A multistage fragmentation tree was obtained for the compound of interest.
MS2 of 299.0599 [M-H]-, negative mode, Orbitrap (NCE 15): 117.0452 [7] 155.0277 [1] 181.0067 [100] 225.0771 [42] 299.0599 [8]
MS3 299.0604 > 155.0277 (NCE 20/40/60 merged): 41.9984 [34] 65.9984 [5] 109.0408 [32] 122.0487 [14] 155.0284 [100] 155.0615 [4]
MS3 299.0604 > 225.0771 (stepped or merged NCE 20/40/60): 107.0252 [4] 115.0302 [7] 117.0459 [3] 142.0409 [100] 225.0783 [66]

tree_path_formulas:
C14H11N4O2S- -(C8H4N2O)-> C6H7N2OS-
{"formula": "C14H12N4O2S", "smiles": "c1c(C)[nH]c(SCC(=O)Nc2ccccc2C#N)nc1=O"}
